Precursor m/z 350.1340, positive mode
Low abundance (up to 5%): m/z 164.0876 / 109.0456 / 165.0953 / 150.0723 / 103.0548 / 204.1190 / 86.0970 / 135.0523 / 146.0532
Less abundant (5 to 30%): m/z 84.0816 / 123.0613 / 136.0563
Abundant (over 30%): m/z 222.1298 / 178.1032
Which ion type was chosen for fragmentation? [M+H]+
Candidate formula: C17H20FN3O2S
MS2 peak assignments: 222.1298 C13H17FNO+, 178.1032 C11H13FN+, 84.0816 C5H10N+
Structurally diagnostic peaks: 109.0456 = fluorobenzyl
Substructure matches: amide; tertiary amine; benzene ring; morpholine; thiazole; aryl fluoride
Compound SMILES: CC1CN(C(C)C(=O)Nc2nccs2)CC(c2ccc(F)cc2)O1
Instrument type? Bruker timsTOF Pro 2
Collision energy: 40 eV
CCS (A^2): 185.9
